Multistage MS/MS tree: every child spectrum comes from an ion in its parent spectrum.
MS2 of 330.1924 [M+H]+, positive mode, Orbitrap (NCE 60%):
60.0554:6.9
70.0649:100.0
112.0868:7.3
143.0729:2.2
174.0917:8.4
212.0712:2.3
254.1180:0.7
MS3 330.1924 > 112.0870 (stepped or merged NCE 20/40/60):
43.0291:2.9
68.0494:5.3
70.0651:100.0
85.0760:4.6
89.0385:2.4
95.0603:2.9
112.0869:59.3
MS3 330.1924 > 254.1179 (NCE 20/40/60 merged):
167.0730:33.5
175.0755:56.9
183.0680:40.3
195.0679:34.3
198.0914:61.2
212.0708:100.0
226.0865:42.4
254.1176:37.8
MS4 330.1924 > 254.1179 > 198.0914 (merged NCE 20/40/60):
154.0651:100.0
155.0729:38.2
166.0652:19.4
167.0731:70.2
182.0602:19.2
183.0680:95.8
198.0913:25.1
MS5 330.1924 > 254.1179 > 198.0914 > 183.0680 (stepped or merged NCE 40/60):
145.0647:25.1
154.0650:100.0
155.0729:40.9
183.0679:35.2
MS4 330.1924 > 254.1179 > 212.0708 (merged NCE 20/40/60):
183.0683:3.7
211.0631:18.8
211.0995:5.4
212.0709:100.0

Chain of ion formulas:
C17H24N5O2+ -(C12H14N2O2)-> C5H10N3+
C17H24N5O2+ -(CH8N4)-> C16H16NO2+ -(C3H4O)-> C13H12NO+ -(CH3)-> C12H9NO+
C17H24N5O2+ -(CH8N4)-> C16H16NO2+ -(C3H6)-> C13H10NO2+
1. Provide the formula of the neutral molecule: C17H23N5O2
2. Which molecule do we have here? H-Arg-4MbetaNA
3. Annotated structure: COc1cc(NC(=O)C(N)CCCN=C(N)N)cc2ccccc12
